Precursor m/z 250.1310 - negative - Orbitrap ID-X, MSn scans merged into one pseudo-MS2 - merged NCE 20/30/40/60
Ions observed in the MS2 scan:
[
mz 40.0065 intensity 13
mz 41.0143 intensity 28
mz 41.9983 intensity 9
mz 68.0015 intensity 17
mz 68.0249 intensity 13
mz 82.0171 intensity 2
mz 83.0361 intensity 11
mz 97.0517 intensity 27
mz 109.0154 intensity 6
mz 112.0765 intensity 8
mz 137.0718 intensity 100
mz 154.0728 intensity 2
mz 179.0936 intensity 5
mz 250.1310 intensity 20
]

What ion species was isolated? [M-H]-
Q: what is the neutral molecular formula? C11H17N5O2
Total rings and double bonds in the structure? 6
Groups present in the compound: amide
Structure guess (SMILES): CNC(=O)Cn1cnc(NC(=O)CCC2CC2)n1
